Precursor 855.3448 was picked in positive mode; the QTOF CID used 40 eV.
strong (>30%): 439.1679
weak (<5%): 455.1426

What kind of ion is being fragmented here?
[2M+Na]+
From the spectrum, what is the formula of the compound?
C20H22F2N6O2
